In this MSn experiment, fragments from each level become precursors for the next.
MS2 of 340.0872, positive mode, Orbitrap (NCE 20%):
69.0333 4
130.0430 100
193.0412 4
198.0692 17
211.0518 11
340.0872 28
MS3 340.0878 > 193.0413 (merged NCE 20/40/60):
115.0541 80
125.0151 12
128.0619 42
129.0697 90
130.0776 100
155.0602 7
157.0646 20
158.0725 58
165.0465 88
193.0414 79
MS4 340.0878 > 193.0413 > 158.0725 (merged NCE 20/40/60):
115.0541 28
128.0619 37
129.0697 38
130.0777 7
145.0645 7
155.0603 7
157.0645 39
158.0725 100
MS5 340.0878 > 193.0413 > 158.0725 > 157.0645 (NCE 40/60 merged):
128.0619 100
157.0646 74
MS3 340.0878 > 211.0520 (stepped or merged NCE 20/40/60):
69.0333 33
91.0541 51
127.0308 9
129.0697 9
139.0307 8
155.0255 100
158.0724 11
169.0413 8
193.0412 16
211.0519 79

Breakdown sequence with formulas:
C15H19ClN3O2S+ -(C4H9N3OS)-> C11H10ClO+ -(Cl)-> C11H10O+ -(H)-> C11H9O+
C15H19ClN3O2S+ -(C4H7N3S)-> C11H12ClO2+
- PRECURSOR_TYPE: [M+H]+
- Which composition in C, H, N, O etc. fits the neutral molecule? C15H18ClN3O2S
- What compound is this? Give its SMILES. CCc1nnc(NC(=O)CCCOc2ccc(Cl)cc2C)s1
